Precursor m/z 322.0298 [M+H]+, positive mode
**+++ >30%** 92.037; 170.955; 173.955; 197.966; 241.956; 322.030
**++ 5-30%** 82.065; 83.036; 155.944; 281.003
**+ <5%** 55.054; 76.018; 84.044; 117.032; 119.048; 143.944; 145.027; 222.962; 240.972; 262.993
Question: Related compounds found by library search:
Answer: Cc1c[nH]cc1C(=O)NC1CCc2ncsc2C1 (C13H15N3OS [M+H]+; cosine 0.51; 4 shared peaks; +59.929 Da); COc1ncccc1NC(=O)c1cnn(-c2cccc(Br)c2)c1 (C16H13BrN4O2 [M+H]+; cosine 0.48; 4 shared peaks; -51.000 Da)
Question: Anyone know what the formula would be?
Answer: C12H12BrN5O
Question: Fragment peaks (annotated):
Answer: 281.003 C10H10BrN4O+; 240.972 C7H6BrN4O+; 197.966 C6H5BrN3+; 145.027 C7H3N3O+; 92.037 C5H4N2+; 83.036 C4H5NO+; 82.065 C5H8N+; 55.054 C4H7+
Question: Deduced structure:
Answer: CCC(CC#N)NC(=O)c1nnc2ccc(Br)cn12
Question: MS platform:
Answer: Orbitrap ID-X
Question: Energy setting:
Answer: merged NCE 20/45/60
